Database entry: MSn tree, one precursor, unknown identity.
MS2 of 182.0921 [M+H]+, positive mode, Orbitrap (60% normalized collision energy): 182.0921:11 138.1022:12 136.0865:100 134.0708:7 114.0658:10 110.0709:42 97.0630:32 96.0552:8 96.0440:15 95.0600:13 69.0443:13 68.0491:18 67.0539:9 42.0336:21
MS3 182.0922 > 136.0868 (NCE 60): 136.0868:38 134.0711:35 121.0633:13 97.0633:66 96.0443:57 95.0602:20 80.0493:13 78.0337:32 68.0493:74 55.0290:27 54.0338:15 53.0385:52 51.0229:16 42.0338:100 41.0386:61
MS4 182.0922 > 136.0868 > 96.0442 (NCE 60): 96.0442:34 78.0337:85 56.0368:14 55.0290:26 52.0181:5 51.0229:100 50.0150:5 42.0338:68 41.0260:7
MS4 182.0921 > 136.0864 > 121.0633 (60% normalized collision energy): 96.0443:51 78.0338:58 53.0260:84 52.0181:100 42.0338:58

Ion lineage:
C8H12N3O2+ -(CH2O2)-> C7H10N3+ -(CH3)-> C6H7N3+
{"formula": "C8H11N3O2", "smiles": "Cc1nc2n(n1)CC(C(=O)O)CC2"}
